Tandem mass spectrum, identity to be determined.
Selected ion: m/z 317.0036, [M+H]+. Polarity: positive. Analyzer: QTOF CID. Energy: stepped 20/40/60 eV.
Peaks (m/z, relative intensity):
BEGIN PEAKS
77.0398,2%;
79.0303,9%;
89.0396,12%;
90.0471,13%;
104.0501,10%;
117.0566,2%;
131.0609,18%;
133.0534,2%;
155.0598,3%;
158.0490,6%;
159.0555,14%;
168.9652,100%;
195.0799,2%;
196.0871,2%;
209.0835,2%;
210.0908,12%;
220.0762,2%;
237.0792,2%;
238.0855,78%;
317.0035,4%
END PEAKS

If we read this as [M+H]+, the neutral should be 317.0036 - 1.0073 = 315.9963 Da.
Allowing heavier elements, C13H9BrN4O fits at +1.1 ppm (RDBE 11).
Interpretation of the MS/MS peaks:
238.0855 C13H10N4O+, loss of a bromine radical (Br)
210.0908 C12H10N4+, loss of CBrO
168.9652 C7H6Br+, loss of C6H4N4O
159.0555 C9H7N2O+, loss of C4H3BrN2
158.0490 C9H6N2O+, loss of C4H4BrN2
131.0609 C8H7N2+, loss of C5H3BrN2O
90.0471 C7H6+, loss of C6H4BrN4O
89.0396 C7H5+, loss of C6H5BrN4O
79.0303 C4H3N2+, loss of C9H7BrN2O
Portions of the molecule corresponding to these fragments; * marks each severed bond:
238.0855 *c1cccc(Cc2noc(-c3cnccn3)n2)c1
168.9652 *Cc1cccc(Br)c1
159.0555 *c1cccc(Cc2noc(*)n2)c1
158.0490 *c1cccc(Cc2noc(*)n2)c1
Formula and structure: C13H9BrN4O; c1c(Br)cccc1Cc1noc(-c2cnccn2)n1
